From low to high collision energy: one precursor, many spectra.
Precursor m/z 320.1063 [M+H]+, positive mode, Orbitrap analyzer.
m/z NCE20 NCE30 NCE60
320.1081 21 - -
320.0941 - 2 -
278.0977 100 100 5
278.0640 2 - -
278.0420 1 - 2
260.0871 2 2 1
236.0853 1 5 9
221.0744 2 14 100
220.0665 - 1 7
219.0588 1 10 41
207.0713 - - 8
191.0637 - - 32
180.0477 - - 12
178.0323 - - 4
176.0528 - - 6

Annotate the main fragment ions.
221.0744 C11H13N2OS+; 219.0588 C11H11N2OS+; 191.0637 C10H11N2S+
MolecularFormula:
C15H17N3O3S
Annotated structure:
CC(=O)N(C(C)=O)n1c(C)nc2sc3c(c2c1=O)CCCC3
Name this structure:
N-Acetyl-N-(2-methyl-4-oxo-5,6,7,8-tetrahydro[1]benzothieno[2,3-d]pyrimidin-3(4H)-yl)acetamide
